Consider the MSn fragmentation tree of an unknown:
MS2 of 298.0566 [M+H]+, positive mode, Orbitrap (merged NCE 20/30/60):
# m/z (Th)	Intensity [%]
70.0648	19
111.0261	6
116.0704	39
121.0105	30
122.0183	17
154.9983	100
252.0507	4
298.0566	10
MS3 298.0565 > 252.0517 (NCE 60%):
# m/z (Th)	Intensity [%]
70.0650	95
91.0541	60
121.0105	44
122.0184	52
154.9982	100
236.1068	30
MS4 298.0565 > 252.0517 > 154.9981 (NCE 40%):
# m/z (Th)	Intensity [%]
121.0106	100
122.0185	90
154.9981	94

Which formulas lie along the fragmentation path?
C13H16NO3S2+ -(CH2O2)-> C12H14NOS2+ -(C5H7NO)-> C7H7S2+
Elemental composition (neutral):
C13H15NO3S2
Give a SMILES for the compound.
O=C(O)C1CCCN1C(=O)C1SCCc2sccc21
